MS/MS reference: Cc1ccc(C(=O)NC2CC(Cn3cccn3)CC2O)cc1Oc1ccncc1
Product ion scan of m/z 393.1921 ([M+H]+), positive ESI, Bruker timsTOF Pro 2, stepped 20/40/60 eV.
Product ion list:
393.1929 100 C22H25N4O3+
375.1818 7 C22H23N4O2+
230.0930 4
229.0974 16 C13H13N2O2+
212.0713 57 C13H10NO2+
184.0761 22 C12H10NO+
183.0682 10
169.0531 4
156.0811 20 C11H10N+
129.0701 10
79.0543 8 C6H7+
77.0387 4 C6H5+
